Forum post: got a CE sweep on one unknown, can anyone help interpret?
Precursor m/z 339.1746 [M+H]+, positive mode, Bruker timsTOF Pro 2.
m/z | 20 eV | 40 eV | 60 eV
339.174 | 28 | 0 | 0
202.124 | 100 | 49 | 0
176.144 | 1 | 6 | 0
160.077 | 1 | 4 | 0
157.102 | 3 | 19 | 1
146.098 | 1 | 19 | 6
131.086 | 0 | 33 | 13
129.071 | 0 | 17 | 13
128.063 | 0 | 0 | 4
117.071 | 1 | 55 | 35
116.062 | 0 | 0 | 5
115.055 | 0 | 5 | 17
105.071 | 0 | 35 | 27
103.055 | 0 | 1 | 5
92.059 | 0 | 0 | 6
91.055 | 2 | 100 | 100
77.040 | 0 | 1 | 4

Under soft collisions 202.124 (C13H16NO+) leads; under hard collisions 91.055 (C7H7+) leads.
{"fragments": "202.124 C13H16NO+, 157.102 C12H13+, 146.098 C10H12N+, 131.086 C10H11+, 129.071 C10H9+, 117.071 C9H9+, 115.055 C9H7+, 105.071 C8H9+", "formula": "C17H26N2O3S", "smiles": "C1CCC(c2ccccc2)CCN1C(=O)NCCS(=O)(=O)CC"}
